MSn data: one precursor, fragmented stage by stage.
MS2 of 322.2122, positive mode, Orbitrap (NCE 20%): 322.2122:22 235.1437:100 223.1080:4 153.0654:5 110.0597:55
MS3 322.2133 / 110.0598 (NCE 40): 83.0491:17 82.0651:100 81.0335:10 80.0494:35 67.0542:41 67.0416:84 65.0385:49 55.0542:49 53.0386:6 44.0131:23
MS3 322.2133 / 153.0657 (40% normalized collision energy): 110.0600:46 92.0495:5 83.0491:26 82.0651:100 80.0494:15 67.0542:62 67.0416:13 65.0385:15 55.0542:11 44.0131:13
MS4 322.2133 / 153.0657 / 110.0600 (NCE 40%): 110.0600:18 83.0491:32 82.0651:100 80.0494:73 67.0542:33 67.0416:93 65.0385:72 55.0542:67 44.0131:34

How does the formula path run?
C17H28N3O3+, minus C11H20N2O2 gives C6H8NO+
C17H28N3O3+, minus C10H19NO gives C7H9N2O2+, minus CHNO gives C6H8NO+
ADDUCT	[M+H]+
FORMULA	C17H27N3O3
SMILES	O=C(NCC(c1ccco1)N1CCOCC1)NC1CCCCC1
